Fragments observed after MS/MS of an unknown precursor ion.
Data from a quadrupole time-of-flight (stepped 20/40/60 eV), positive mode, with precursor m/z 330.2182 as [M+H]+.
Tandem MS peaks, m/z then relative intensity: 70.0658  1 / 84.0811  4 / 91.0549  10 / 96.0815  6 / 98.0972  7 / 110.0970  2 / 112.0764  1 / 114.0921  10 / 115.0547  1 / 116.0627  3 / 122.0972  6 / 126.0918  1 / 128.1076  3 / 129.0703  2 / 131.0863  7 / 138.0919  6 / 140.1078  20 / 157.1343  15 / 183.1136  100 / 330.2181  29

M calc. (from [M+H]+): 330.2182 - 1.0073 = 329.2109 Da
Within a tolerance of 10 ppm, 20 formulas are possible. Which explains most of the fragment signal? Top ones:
C16H28FN3O3 -1.7 ppm, 95%
C19H27N3O2 +1.8 ppm, 100%
C12H24FN9O +6.5 ppm, 50%
C16H31N3O2S -8.4 ppm, 94%
Most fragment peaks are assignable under C19H27N3O2, so it is kept (+1.8 ppm, RDBE 8).
Peak-by-peak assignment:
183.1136 C9H15N2O2+, loss of C10H13N
157.1343 C8H17N2O+, loss of C11H11NO
140.1078 C8H14NO+, loss of C11H14N2O
138.0919 C8H12NO+, loss of C11H16N2O
131.0863 C10H11+, loss of C9H17N3O2
114.0921 C6H12NO+, loss of C13H16N2O
98.0972 C6H12N+, loss of C13H16N2O2
96.0815 C6H10N+, loss of C13H18N2O2
91.0549 C7H7+, loss of C12H21N3O2; benzyl/tropylium
Cleavage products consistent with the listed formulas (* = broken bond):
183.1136 *C(=O)NCC1CN2CCCC2CO1
157.1343 *NCC1CN2CCCC2CO1
140.1078 *CC1CN2CCCC2CO1
138.0919 *CC1CN2CCCC2CO1
Best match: O=C(NCC1CN2CCCC2CO1)NCC1CC1c1ccccc1 [C19H27N3O2]
